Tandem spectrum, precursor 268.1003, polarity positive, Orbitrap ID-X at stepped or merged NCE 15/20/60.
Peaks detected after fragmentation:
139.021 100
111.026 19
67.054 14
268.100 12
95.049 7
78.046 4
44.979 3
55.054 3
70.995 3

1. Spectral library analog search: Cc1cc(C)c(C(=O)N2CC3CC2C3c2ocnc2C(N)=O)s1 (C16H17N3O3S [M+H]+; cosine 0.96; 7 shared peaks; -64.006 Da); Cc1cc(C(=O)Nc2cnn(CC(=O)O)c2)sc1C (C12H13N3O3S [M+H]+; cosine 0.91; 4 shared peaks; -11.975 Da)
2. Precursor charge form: [M+H]+
3. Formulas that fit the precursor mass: C13H17NO3S (+0.4 ppm), C11H11F2N5O (-0.5 ppm), C13H15ClFN3 (-3.1 ppm), C14H10FN5 (+3.7 ppm), C7H18N5O2PS (+4.3 ppm); 10 CHNOPSFCl formulas within 5 ppm
4. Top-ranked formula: C13H17NO3S
5. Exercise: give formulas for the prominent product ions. 139.021 C7H7OS+, 111.026 C6H7S+, 67.054 C5H7+
6. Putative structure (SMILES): Cc1cc(C(=O)N(CC(=O)O)CC2CC2)c(C)s1
